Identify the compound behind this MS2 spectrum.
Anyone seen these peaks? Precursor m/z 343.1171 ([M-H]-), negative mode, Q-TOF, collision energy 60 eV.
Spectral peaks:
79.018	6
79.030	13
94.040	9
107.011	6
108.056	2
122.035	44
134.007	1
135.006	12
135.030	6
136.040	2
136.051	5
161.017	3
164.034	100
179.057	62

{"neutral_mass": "344.1233", "precursor_ion": "C15H15N6O4-", "fragments": "179.057 C7H7N4O2-; 135.030 C5H3N4O-; 79.030 C4H3N2-; 79.018 C5H3O-", "formula": "C15H16N6O4", "rdbe": "11", "groups": "amide, methoxy, pyridine, imidazole, pyrimidine", "name": "2-(1,3-dimethyl-2,6-dioxo-2,3,6,7-tetrahydro-1H-purin-7-yl)-N-(6-methoxypyridin-2-yl)acetamide", "smiles": "COc1cccc(NC(=O)Cn2cnc3c2c(=O)n(C)c(=O)n3C)n1"}
